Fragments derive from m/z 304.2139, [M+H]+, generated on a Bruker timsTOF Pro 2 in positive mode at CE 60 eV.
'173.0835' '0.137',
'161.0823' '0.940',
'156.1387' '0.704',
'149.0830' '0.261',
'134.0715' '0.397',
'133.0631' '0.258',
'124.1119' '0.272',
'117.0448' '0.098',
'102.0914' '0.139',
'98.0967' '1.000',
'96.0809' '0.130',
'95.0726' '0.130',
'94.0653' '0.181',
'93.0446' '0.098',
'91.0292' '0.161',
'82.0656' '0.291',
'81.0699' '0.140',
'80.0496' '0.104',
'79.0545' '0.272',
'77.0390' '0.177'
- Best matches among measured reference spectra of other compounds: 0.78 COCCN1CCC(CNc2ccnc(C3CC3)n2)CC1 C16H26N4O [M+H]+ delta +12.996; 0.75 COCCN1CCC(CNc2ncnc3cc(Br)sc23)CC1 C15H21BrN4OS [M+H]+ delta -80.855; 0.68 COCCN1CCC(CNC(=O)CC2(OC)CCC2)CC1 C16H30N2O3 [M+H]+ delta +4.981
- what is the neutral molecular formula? C16H25N5O
- Calculated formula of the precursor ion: C16H26N5O+
- Structure, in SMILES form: COCCN1CCC(CNc2nnc(C)c(C)c2C#N)CC1
